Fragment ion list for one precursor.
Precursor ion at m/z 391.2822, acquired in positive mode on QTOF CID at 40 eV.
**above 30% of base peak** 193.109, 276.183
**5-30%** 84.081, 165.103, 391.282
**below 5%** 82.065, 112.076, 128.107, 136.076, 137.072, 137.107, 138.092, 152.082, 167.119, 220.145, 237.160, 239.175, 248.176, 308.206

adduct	[M+H]+
neutral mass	390.2743
precursor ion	C20H35N6O2+
fragments	276.183 C14H22N5O+, 193.109 C9H13N4O+, 165.103 C9H13N2O+, 128.107 C7H14NO+, 84.081 C5H10N+
diagnostic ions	84.081 = tetrahydropyridinium (piperidine type)
formula	C20H34N6O2
rdbe	7
groups	amide; secondary amine; tertiary amine; piperidine; morpholine; pyrrolidine
smiles	Cc1c(C(=O)N2CCCC2CN2CC(C)OC(C)C2)nnn1C1CCNCC1
